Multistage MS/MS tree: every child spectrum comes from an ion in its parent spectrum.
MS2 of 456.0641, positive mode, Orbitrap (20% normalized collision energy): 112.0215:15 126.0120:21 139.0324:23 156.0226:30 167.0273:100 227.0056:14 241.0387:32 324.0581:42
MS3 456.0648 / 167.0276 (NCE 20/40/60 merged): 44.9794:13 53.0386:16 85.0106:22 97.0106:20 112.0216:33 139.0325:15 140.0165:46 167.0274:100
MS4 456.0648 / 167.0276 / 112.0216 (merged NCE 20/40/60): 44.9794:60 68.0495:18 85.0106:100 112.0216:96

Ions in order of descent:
C16H18N5O7S2+, minus C9H11N3O6S gives C7H7N2OS+, minus C2HNO gives C5H6NS+
{"adduct": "[M+H]+", "formula": "C16H17N5O7S2", "class": "Beta lactams", "np_class": "Amino acids and Peptides; β-lactams; Cephalosporins", "name": "cefotaxime", "smiles": "CON=C(C(=O)NC1C(=O)N2C(C(=O)O)=C(COC(C)=O)CSC12)c1csc(N)n1", "reported_from": "Melodinus khasianus, Melodinus cochinchinensis"}
